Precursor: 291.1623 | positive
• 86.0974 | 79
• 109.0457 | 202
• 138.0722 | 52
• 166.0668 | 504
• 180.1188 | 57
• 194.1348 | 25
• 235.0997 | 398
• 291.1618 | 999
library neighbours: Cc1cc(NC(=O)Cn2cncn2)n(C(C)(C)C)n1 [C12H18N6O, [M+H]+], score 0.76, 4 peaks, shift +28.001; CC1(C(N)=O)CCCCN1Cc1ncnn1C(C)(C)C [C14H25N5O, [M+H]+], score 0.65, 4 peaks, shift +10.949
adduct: [M+H]+
candidate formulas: C15H19FN4O (+2.5 ppm), C18H18N4 (+6.5 ppm), C10H19F5N4 (+7.0 ppm), C8H16F2N10 (+7.8 ppm), C12H23FN4OS (-9.1 ppm); 17 CHNOPSFCl formulas within 10 ppm
formula: C15H19FN4O
fragments: 235.0997 C11H12FN4O+; 180.1188 C11H15FN+; 166.0668 C9H9FNO+; 109.0457 C7H6F+; 86.0974 C5H12N+
neutral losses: C4H8 (butene) to 235.0997
rdbe: 8
smiles: CC(C)(C)N(Cc1ccc(F)cc1)C(=O)Cn1ccnn1
instrument: Bruker timsTOF Pro 2
collision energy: 20 eV
ccs: 172.9
